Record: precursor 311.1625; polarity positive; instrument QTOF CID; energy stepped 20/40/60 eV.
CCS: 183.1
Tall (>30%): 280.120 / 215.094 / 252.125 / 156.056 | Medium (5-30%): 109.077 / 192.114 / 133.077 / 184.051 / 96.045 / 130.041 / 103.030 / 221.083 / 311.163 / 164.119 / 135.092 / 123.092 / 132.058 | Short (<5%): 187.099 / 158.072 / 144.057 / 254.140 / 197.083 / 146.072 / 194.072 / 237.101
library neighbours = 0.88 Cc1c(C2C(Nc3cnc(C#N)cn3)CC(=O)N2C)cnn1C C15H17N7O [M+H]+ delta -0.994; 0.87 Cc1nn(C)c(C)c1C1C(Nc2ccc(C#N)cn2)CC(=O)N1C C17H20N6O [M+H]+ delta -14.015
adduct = [M+H]+
candidate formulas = C13H27O6P (+2.3 ppm), C16H18N6O (+3.3 ppm), C12H24ClFN4O2 (-6.3 ppm), C11H18F4N6 (+7.5 ppm); 32 CHNOPSFCl formulas within 10 ppm
formula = C16H18N6O
precursor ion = C16H19N6O+
fragments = 280.120 C15H14N5O+, 252.125 C14H14N5+, 215.094 C11H11N4O+, 192.114 C10H14N3O+, 184.051 C10H6N3O+, 156.056 C9H6N3+, 133.077 C8H9N2+, 109.077 C6H9N2+
smiles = C(#N)c1ccc(NC2CC(=O)N(C)C2c2cnn(C)c2C)nc1
